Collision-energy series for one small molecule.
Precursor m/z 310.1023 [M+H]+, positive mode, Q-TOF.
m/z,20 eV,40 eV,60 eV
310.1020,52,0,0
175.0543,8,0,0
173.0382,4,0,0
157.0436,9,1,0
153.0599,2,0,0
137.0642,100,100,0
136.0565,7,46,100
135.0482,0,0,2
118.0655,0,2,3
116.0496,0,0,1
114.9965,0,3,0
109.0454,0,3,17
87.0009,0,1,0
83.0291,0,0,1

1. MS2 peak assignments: 136.0565 C8H7FN+; 109.0454 C7H6F+
2. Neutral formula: C14H16FN3O2S
3. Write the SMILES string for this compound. O=S(=O)(c1cn(C(C)C)cn1)N1CCc2cccc(F)c21
4. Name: 7-fluoro-1-{[1-(propan-2-yl)-1H-imidazol-4-yl]sulfonyl}-2,3-dihydro-1H-indole
